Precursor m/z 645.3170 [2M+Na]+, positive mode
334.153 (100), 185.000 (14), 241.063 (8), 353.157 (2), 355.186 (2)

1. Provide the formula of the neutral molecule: C18H21N3O2
2. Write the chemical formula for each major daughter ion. 334.153 C18H21N3NaO2+
3. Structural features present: amide; benzene ring; pyrazole
4. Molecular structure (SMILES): O=C(NCC1CCOC1c1ccccc1)c1n[nH]c2c1CCC2
5. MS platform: Bruker timsTOF Pro 2
6. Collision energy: 60 eV
7. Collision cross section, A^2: 236.9
